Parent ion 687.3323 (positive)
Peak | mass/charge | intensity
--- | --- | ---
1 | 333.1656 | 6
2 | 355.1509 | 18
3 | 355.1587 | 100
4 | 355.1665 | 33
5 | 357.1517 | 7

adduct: [2M+Na]+
neutral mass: 332.1709
formula: C14H20N8O2
precursor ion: C28H40N16NaO4+
instrument: Bruker timsTOF Pro 2
collision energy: 20 eV
